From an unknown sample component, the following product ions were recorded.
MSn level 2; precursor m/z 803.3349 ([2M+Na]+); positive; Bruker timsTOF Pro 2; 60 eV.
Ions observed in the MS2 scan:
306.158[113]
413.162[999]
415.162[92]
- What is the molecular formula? C19H26N4O3S
- Structure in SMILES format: CC(C)c1ccc(CNC(=O)C2c3cnn(C)c3CCN2S(C)(=O)=O)cc1
